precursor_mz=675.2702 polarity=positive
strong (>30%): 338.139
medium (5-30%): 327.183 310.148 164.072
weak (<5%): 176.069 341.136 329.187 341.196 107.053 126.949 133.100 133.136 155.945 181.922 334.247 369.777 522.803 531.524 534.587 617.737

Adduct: [2M+H]+
Formula: C20H19NO4
Precursor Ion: C40H39N2O8+
Fragments: 338.139 C20H20NO4+; 176.069 C10H10NO2+; 164.072 C9H10NO2+
Smiles: O=C1CCc2cc(OC(=O)COc3ccc4c(c3)CCC4)ccc2N1
Instrument: Bruker timsTOF Pro 2
Collision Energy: 40 eV
Ccs: 282.7
